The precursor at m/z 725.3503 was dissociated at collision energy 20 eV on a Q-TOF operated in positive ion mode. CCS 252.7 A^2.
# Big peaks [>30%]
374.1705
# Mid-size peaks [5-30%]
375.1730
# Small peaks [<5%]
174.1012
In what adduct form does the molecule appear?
[2M+Na]+
Top-ranked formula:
C18H21N7O
Structure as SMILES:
C(c1ccncc1)n1ccc(NC(=O)N2CCC(c3nccn3C)C2)n1
